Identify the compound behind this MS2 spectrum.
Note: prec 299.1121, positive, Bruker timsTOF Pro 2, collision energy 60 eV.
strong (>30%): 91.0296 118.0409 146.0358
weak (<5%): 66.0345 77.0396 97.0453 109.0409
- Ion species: [M+H]+
- Top-ranked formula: C13H13F3N4O
- Anyone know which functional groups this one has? amide; piperidine; pyrazole; pyrimidine; trifluoromethyl
- Annotation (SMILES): O=C(c1cc2ncccn2n1)N1CCC(C(F)(F)F)CC1
